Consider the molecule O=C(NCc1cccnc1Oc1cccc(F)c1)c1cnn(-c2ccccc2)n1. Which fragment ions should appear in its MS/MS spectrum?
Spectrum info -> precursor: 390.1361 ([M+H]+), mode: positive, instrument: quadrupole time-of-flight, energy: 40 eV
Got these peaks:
strong (>30%): 202.067 [C12H9FNO+]
medium (5-30%): 147.061 154.065 [C11H8N+] 172.051 174.072 [C11H9FN+] 182.060 [C12H8NO+]
weak (<5%): 184.056 [C12H7FN+] 201.059
